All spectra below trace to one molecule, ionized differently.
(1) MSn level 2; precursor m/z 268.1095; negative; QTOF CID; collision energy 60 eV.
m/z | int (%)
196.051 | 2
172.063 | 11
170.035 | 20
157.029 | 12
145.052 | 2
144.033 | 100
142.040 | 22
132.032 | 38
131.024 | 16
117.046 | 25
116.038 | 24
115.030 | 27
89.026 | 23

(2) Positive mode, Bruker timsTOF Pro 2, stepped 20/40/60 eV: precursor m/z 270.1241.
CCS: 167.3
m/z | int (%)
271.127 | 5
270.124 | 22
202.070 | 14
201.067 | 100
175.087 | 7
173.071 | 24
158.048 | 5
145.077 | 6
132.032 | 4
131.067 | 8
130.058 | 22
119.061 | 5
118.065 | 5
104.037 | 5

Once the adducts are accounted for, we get 269.1168 from 268.1095 as [M-H]-, 269.1168 from 270.1241 as [M+H]+.
Q: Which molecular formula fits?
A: C15H15N3O2
Q: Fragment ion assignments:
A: from the [M-H]- precursor, 144.033 C8H4N2O-, 132.032 C7H4N2O-, 117.046 C7H5N2-, 116.038 C7H4N2-, 115.030 C7H3N2-
Q: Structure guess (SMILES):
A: CC#CCNC(=O)c1ccc2[nH]c(=O)n(C3CC3)c2c1
Q: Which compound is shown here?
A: N-(but-2-yn-1-yl)-3-cyclopropyl-2-oxo-2,3-dihydro-1H-1,3-benzodiazole-5-carboxamide
